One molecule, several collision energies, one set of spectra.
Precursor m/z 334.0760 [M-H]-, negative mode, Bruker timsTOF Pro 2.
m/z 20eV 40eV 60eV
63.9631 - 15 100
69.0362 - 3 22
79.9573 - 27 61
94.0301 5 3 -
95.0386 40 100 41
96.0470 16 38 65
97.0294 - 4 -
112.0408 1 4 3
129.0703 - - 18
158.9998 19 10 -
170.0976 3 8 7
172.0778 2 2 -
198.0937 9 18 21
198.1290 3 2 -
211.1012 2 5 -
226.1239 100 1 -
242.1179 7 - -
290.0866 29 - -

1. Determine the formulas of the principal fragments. 290.0866 C15H16NO3S-; 158.9998 C5H5NO3S-; 129.0703 C10H9-; 79.9573 O3S-; 69.0362 C4H5O-; 63.9631 O2S-
2. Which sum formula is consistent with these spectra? C16H17NO5S
3. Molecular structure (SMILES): Cc1ccccc1C1(NS(=O)(=O)c2cc(C)c(C(=O)O)o2)CC1
